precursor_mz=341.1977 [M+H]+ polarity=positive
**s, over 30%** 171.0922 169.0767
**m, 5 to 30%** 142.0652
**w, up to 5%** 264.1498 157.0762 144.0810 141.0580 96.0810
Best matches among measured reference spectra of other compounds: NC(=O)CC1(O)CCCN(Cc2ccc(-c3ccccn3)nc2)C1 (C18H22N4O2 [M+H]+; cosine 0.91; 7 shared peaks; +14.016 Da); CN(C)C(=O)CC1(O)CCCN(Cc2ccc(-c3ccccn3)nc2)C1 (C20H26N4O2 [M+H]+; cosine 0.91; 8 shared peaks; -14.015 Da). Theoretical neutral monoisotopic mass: 340.1899. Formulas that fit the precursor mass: C19H24N4O2 (+1.5 ppm), C18H28O6 (+5.4 ppm), C14H30FN2O4P (-6.8 ppm), C17H34Cl2O2 (-9.3 ppm); 39 CHNOPSFCl formulas within 10 ppm. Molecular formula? C19H24N4O2. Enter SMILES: CNC(=O)CC1(O)CCCN(Cc2ccc(-c3ccccn3)nc2)C1. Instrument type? Bruker timsTOF Pro 2. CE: 40 eV. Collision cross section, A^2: 178.2.
